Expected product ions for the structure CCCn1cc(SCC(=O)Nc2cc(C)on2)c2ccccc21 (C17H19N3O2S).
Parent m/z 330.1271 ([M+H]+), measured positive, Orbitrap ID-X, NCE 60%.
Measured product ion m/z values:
43.018, 0.39 C2H3O+
44.979, 0.26 CHS+
84.044, 0.46 C4H6NO+
99.055, 0.12 C4H7N2O+
130.065, 0.22 C9H8N+
148.021, 1.00 C8H6NS+
162.037, 0.37 C9H8NS+
190.068, 0.57 C11H12NS+
